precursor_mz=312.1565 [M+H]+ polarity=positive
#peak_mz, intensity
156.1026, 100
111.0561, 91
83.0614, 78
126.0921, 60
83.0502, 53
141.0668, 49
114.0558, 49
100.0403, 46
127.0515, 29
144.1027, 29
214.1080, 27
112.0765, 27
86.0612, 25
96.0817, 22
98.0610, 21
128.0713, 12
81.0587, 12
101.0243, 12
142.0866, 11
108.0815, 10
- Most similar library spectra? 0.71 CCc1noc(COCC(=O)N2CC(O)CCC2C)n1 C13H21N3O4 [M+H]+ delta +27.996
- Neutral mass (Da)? 311.1481
- What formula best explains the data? C14H21N3O5
- Functional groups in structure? amide, morpholine
- Canonical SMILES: C1CC2C(CO1)OCCN2C(=O)COCc1nc(CC)no1
- MS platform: Bruker timsTOF Pro 2
- Energy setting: 40 eV
- CCS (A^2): 173.4
